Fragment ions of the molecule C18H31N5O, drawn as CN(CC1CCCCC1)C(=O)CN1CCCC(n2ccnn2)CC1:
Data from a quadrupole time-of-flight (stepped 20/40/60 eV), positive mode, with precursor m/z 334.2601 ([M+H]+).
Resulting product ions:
81.0708 : 3 [C6H9+]; 82.0661 : 5 [C5H8N+]; 110.0970 : 24 [C7H12N+]; 112.1129 : 3 [C7H14N+]; 140.1441 : 11 [C9H18N+]; 211.1814 : 9 [C12H23N2O+]; 237.1971 : 7 [C14H25N2O+]; 265.2287 : 100 [C16H29N2O+]; 334.2609 : 13 [C18H32N5O+]
Ion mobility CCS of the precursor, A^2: 187.2
